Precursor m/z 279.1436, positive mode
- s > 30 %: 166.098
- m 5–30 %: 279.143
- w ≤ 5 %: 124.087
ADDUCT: [M+H]+
CANDIDATE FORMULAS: C8H18F4N4O2 (-1.0 ppm), C11H17F3N4O (+3.2 ppm), C13H26O2S2 (-3.9 ppm), C13H23FO3S (+4.1 ppm), C11H20F2N4S (-4.9 ppm); 15 CHNOPSFCl formulas within 10 ppm
FORMULA: C11H17F3N4O
GROUPS: tertiary amine; trifluoromethyl
SMILES: Cc1n[nH]c(C2CCOC2CN(C)CC(F)(F)F)n1
INSTRUMENT: Bruker timsTOF Pro 2
COLLISION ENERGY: 20 eV
CCS: 153.1
